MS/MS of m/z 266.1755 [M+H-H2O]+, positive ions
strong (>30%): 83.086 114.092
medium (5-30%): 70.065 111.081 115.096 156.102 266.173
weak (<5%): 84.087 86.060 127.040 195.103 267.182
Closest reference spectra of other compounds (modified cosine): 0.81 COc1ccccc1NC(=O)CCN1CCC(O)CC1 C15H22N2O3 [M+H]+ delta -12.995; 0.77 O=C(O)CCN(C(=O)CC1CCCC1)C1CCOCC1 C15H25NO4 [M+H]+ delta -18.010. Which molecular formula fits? C15H25NO4. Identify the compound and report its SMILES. O=C(O)CCN(CC1CCCO1)C(=O)C1CCCCC1. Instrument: Bruker timsTOF Pro 2. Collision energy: stepped 20/40/60 eV. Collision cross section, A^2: 161.7.
